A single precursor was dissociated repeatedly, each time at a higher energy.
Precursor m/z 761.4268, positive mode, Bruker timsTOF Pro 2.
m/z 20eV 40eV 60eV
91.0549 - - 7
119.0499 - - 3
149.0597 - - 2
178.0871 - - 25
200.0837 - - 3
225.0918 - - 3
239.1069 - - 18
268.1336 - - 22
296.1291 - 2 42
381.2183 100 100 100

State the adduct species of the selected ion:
[2M+H]+
Assigned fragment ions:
381.2183 C23H29N2O3+, 296.1291 C18H18NO3+, 268.1336 C17H18NO2+, 178.0871 C10H12NO2+
What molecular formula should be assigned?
C23H28N2O3
Which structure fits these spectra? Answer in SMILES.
C(c1ccc2c(c1)OCCO2)N(C)C(=O)c1ccc(CN2CCCCC2)cc1
